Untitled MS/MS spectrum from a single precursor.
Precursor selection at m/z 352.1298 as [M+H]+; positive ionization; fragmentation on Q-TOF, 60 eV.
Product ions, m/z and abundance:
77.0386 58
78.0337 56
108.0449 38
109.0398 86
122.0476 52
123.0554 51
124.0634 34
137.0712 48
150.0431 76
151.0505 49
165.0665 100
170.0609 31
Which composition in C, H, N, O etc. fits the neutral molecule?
C19H17N3O4
2D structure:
COc1ccc(NC(=O)COc2cccc(Oc3ccccn3)c2)cn1
